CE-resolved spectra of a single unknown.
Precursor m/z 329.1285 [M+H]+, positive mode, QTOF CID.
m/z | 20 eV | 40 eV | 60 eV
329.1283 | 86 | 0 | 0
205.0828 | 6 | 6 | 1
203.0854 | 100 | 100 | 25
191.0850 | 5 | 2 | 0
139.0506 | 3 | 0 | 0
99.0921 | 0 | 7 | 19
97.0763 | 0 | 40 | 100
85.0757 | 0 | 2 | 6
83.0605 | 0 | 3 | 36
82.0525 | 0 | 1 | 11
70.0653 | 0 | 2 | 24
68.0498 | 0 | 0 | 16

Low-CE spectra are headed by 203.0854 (C8H15N2O2S+); high-CE spectra are headed by 97.0763 (C5H9N2+).
Determine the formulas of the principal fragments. 203.0854 C8H15N2O2S+; 99.0921 C5H11N2+; 97.0763 C5H9N2+; 83.0605 C4H7N2+; 82.0525 C4H6N2+; 70.0653 C4H8N+; 68.0498 C4H6N+
Formula: C13H20N4O4S
Inferred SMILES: Cc1cc(NC(=O)CN2CCN(S(=O)(=O)C3CC3)CC2)no1
Identify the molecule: 2-[4-(cyclopropanesulfonyl)piperazin-1-yl]-N-(5-methyl-1,2-oxazol-3-yl)acetamide
